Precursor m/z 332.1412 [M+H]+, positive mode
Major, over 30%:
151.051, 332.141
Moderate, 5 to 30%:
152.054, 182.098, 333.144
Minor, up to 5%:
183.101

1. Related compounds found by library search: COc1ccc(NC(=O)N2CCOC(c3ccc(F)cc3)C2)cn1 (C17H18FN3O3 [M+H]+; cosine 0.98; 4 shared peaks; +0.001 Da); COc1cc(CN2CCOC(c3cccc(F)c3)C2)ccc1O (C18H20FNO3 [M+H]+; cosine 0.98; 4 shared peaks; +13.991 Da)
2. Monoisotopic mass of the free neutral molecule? 331.1332
3. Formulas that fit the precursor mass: C10H18FN9OS (+0.1 ppm), C17H18FN3O3 (+2.1 ppm), C9H23ClFN7OS (-5.5 ppm), C15H18ClN7 (+8.2 ppm); 54 CHNOPSFCl formulas within 10 ppm
4. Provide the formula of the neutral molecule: C17H18FN3O3
5. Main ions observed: 182.098 C10H13FNO+
6. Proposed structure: COc1ncccc1NC(=O)N1CCOC(c2ccc(F)cc2)C1
7. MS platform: Bruker timsTOF Pro 2
8. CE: 20 eV
9. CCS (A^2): 183.3
